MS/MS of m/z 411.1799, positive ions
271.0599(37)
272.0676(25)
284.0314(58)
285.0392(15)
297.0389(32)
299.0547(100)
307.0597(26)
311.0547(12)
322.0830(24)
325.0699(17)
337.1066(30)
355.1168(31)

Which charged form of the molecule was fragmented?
[M+H]+
Neutral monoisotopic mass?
410.1729
Formula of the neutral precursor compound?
C24H26O6
Neutral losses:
C4H8 (butene) to 355.1168
To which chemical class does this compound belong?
Organoheterocyclic compounds / Benzopyrans
Biosynthetic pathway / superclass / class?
Shikimates and Phenylpropanoids / Xanthones
Substance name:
1-Isomangostin
What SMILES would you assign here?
COc1c(O)cc2oc3cc(O)c4c(c3c(=O)c2c1CC=C(C)C)OC(C)(C)CC4
Typical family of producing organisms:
Clusiaceae
Instrument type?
Orbitrap ID-X
Which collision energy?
NCE 60
